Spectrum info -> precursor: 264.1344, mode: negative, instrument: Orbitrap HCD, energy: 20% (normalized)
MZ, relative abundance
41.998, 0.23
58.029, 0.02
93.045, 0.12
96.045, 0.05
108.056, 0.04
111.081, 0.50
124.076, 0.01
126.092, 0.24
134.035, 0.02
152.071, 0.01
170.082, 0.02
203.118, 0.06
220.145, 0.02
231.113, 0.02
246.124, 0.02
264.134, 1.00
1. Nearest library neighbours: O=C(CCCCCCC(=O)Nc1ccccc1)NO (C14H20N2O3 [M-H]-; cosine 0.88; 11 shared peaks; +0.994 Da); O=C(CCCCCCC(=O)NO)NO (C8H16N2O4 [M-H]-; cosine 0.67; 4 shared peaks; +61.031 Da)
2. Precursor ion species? [M-H]-
3. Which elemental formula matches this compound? C13H19N3O3
4. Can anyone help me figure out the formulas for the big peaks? 203.118 C12H15N2O-; 126.092 C7H12NO-; 111.081 C7H11O-; 93.045 C5H5N2-; 41.998 CNO-
5. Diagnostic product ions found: 41.998 = cyanate
6. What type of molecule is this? Organoheterocyclic compounds > Pyridines and derivatives
7. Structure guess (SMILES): O=C(CCCCCCC(=O)Nc1cccnc1)NO
8. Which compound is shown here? pyroxamide
